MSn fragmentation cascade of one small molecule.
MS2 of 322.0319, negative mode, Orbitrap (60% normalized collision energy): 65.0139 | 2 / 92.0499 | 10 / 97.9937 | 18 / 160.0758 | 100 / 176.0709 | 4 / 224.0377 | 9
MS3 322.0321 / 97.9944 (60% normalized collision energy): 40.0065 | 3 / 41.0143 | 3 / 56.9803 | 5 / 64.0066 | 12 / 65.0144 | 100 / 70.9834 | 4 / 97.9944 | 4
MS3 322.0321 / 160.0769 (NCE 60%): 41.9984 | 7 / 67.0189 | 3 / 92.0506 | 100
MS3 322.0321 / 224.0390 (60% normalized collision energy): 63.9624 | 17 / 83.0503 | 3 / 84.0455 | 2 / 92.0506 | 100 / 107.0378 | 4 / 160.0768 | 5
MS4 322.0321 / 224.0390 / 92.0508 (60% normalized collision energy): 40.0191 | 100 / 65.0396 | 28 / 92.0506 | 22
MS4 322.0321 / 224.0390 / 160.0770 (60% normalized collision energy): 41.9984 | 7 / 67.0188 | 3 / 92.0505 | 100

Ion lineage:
C13H12N3O3S2-, minus C10H10NO3S gives C3H2N2S-
C13H12N3O3S2-, minus C3H2N2O2S2 gives C10H10NO-
C13H12N3O3S2-, minus C3H2N2S gives C10H10NO3S-, minus C4H4O3S gives C6H6N-
C13H12N3O3S2-, minus C3H2N2S gives C10H10NO3S-, minus O2S gives C10H10NO-
{"adduct": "[M-H]-", "formula": "C13H13N3O3S2", "smiles": "O=C(Nc1ccc(S(=O)(=O)Nc2nccs2)cc1)C1CC1"}
